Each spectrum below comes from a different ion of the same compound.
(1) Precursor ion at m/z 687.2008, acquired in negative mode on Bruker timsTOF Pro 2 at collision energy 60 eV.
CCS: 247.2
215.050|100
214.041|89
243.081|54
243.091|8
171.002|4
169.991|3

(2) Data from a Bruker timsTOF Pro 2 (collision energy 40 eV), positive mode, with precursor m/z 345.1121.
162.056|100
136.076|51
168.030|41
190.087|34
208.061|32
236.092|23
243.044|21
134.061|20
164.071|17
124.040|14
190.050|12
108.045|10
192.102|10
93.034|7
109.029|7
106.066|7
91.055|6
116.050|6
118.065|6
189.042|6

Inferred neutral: 344.1040 from 687.2008 as [2M-H]-, 344.1048 from 345.1121 as [M+H]+
Write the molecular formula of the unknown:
C14H20N2O6S
Exercise: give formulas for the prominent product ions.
from the [2M-H]- precursor, 243.081 C10H15N2O3S-; 215.050 C8H11N2O3S-
Resolved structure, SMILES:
CCOc1ccc(S(=O)(=O)N(C)C)cc1NC(=O)C(C)C(=O)O
